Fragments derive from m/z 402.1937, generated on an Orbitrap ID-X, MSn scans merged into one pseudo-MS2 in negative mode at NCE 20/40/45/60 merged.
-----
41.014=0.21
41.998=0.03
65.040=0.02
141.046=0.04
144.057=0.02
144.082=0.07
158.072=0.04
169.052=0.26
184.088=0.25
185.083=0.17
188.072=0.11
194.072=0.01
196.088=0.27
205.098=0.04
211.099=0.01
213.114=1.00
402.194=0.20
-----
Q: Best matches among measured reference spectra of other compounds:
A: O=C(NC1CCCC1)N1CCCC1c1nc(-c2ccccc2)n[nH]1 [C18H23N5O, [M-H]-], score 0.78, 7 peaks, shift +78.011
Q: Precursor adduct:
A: [M-H]-
Q: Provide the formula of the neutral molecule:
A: C23H25N5O2
Q: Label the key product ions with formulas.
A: 213.114 C12H13N4-, 196.088 C12H10N3-, 184.088 C11H10N3-, 169.052 C9H5N4-, 41.014 CHN2-
Q: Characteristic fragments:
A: 41.998 = cyanate
Q: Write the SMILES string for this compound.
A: C(=O)(NCC(=O)N1CCCC1c1nc(-c2ccccc2)n[nH]1)c1cc(C)cc(C)c1
